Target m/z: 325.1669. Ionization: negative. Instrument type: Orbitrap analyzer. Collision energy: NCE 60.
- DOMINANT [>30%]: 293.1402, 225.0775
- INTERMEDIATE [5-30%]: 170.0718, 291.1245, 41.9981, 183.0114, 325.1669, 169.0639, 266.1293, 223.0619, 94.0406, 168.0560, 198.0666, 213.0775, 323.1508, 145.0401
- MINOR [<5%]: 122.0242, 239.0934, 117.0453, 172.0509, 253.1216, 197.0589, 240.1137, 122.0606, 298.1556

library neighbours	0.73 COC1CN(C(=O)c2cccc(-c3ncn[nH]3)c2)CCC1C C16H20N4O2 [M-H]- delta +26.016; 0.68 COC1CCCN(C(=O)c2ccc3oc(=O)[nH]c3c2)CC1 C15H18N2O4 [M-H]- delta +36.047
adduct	[M-H]-
candidate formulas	C18H22N4O2 (-0.3 ppm), C9H24FN8O2P (-0.6 ppm), C10H24ClFN8O (-1.2 ppm), C13H23ClN8 (+2.3 ppm), C17H26O6 (+3.8 ppm); 17 CHNOPSFCl formulas within 5 ppm
formula	C18H22N4O2
fragments	293.1402 C17H17N4O-; 291.1245 C17H15N4O-; 266.1293 C16H16N3O-; 225.0775 C12H9N4O-; 223.0619 C12H7N4O-; 170.0718 C10H8N3-; 169.0639 C10H7N3-; 41.9981 CNO-
groups	amide; methoxy; aniline nitrogen; benzene ring; piperidine
smiles	COC1(C)CCN(C(=O)c2cccc(Nc3cnccn3)c2)CC1
